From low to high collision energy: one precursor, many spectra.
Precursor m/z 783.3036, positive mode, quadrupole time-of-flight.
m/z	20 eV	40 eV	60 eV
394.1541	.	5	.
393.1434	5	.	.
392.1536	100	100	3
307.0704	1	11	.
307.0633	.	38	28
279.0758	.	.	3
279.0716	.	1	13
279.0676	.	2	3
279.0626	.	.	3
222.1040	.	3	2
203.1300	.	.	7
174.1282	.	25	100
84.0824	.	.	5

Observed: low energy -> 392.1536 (C21H22N5OS+) base peak; high energy -> 174.1282 (C12H16N+) base peak.
- Give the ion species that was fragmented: [2M+H]+
- Which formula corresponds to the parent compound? C21H21N5OS
- Report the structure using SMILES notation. O=C(C(Sc1nnc2[nH]c3ccccc3n12)c1ccccc1)N1CCCCC1
